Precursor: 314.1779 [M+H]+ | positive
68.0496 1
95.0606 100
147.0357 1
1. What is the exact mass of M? 313.1703
2. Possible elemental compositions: C17H20FN5 (+1.1 ppm), C10H28N5O2PS (+1.6 ppm), C9H24FN7O2S (+3.2 ppm); 25 CHNOPSFCl formulas within 10 ppm
3. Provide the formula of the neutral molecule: C17H20FN5
4. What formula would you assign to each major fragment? 95.0606 C5H7N2+
5. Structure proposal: Cn1cc(CNC2CCCN(c3ccc(C#N)cc3F)C2)cn1
6. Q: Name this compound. 3-fluoro-4-(3-{[(1-methyl-1H-pyrazol-4-yl)methyl]amino}piperidin-1-yl)benzonitrile
7. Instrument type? Bruker timsTOF Pro 2
8. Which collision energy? 60 eV
9. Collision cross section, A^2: 180.1
